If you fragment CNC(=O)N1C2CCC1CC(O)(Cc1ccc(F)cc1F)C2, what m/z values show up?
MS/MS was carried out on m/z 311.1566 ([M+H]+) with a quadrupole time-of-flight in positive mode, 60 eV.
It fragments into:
77.0388:5[C6H5+] 79.0545:5[C6H7+] 94.0653:2[C6H8N+] 101.0204:4 101.0389:2 107.0294:3[C7H4F+] 127.0361:100[C7H5F2+] 133.0452:2[C9H6F+] 141.0152:2 151.0358:2[C9H5F2+] 153.0515:3[C9H7F2+] 170.0525:2 171.0607:3 177.0518:3[C11H7F2+]
Ion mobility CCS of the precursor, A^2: 170.8
